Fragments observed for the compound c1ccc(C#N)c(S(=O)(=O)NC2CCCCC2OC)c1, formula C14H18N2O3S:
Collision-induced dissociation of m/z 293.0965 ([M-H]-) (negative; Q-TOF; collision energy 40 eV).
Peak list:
229.1350 6
197.1084 6
195.0914 7
181.0049 6
169.0773 18
141.0480 7
117.0509 15
117.0449 100
102.0355 60
Collision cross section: 165.9
